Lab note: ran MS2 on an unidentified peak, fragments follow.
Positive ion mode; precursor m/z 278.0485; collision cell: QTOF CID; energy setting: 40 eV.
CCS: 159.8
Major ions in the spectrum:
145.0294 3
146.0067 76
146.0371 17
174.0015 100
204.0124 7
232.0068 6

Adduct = [M+H]+
Formula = C13H11NO4S
Groups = ester; benzene ring; thiazole
Smiles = CCOC(=O)c1nc(-c2ccc3c(c2)OCO3)cs1
Name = ethyl 4-(1,3-dioxaindan-5-yl)-1,3-thiazole-2-carboxylate
